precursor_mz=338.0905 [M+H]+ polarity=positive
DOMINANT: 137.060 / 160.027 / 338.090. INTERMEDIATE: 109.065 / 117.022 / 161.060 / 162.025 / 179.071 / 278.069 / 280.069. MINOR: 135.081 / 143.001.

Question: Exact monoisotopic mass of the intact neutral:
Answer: 337.0829
Question: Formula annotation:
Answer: C15H16ClN3O4
Question: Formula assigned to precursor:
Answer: C15H17ClN3O4+
Question: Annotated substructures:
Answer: carboxylic acid; amide; methoxy; benzene ring; pyrazole; aryl chloride
Question: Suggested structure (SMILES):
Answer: COc1cccc(C(CC(=O)O)NC(=O)c2c(Cl)cnn2C)c1
Question: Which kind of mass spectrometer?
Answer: Bruker timsTOF Pro 2
Question: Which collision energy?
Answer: 20 eV
Question: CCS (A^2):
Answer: 181.2
